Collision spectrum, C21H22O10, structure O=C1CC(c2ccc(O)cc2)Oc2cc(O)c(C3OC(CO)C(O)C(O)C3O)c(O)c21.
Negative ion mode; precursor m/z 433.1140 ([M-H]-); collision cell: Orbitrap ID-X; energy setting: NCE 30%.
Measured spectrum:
{"m_z": [193.0135, 223.0237, 271.0597, 313.0701, 343.0800],
 "height": [9, 2, 7, 100, 26]}
